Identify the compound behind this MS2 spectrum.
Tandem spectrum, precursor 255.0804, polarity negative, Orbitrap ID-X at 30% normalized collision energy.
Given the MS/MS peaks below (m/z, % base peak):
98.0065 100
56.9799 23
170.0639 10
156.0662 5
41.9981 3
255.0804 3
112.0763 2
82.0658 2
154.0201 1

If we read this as [M-H]-, the neutral should be 255.0804 + 1.0073 = 256.0877 Da.
A 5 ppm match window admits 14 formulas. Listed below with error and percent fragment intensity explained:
C9H18F2N2S2 -1.1 ppm, 88%
C6H17ClN6OS +1.4 ppm, 96%
C11H16N2O3S -1.9 ppm, 100%
C8H14F2N2O5 +2.3 ppm, 8%
C11H19ClF2S +5.0 ppm, 16%
Scoring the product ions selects C11H16N2O3S (mass error -1.9 ppm, RDBE 5).
Sub-formulas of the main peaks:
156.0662 C7H10NO3-, loss of C4H5NS
98.0065 C4H4NS-, loss of C7H11NO3
41.9981 CNO-, loss of C10H15NO2S; cyanate
The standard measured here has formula C11H16N2O3S and structure Cc1ncc(C(=O)NC(CC(C)C)C(=O)O)s1.
